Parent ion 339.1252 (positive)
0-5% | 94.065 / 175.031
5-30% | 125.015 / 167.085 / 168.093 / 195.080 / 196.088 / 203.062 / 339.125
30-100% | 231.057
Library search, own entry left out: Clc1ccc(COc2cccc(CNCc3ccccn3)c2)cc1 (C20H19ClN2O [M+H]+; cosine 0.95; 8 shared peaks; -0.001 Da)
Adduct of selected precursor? [M+H]+
MONOISOTOPIC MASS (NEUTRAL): 338.1186
What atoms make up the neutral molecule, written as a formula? C20H19ClN2O
What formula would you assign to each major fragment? 231.057 C14H12ClO+, 195.080 C14H11O+, 125.015 C7H6Cl+
Any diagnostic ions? 125.015 = chlorobenzyl
SMILES: Clc1ccccc1COc1cccc(CNCc2cccnc2)c1
Instrument: Orbitrap ID-X
Collision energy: NCE 30
